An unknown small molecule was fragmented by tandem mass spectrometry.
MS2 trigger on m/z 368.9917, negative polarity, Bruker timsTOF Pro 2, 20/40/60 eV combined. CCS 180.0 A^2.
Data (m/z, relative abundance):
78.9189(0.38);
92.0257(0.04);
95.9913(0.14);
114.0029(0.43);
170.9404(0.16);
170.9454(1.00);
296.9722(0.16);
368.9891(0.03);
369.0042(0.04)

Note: [M-H]- assumed; M = 368.9917 + 1.0073 = 369.9990 Da.
Allowing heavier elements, C14H15BrN2O3S fits at +0.8 ppm (RDBE 8).
Explained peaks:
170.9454 C6H4BrO-, loss of C8H10N2O2S
114.0029 C4H4NOS-, loss of C10H10BrNO2
95.9913 C4H2NS-, loss of C10H12BrNO3
92.0257 C6H4O-, loss of C8H10BrN2O2S
78.9189 Br-, loss of C14H14N2O3S; bromide
Here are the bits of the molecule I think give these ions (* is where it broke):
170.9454 *Oc1ccc(Br)cc1
114.0029 *c1nc(CO)cs1
92.0257 *Oc1ccc(*)cc1
Structure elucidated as CC(Oc1ccc(Br)cc1)C(=O)NCc1nc(CO)cs1; its formula is C14H15BrN2O3S.
